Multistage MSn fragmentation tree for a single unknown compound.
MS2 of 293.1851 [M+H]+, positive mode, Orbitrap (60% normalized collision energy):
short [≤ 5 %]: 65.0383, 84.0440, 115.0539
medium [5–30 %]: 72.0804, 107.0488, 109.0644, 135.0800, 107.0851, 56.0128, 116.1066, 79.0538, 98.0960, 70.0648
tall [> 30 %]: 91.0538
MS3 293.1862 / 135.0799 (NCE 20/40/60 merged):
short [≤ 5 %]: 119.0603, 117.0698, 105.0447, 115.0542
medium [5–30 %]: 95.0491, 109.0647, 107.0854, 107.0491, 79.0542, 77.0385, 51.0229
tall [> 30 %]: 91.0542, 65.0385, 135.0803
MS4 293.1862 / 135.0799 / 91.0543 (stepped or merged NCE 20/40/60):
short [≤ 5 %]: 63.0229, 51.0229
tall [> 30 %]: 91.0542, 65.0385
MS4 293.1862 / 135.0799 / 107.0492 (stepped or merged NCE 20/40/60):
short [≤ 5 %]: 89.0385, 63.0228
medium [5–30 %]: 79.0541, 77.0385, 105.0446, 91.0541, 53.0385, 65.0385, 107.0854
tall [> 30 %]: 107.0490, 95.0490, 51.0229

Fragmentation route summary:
C16H25N2O3+, minus C7H14N2O2 gives C9H11O+, minus C2H4O gives C7H7+
C16H25N2O3+, minus C7H14N2O2 gives C9H11O+, minus C2H4 gives C7H7O+
What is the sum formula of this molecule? C16H24N2O3
Deduced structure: CCOc1ccccc1CNC(=O)N1CCCOC(C)C1
What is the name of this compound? N-[(2-ethoxyphenyl)methyl]-2-methyl-1,4-oxazepane-4-carboxamide
